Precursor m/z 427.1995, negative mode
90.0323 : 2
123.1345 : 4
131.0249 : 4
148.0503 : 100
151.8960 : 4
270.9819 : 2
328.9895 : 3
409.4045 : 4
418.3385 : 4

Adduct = [M+HCOO]-
Formula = C21H26N4O3
Fragments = 148.0503 C7H6N3O-, 131.0249 C7H3N2O-
Smiles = COc1ccc(C(NC(=O)Nc2cccnc2N2CCOCC2)C2CC2)cc1
Instrument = Bruker timsTOF Pro 2
Collision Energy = 60 eV
Ccs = 279.9
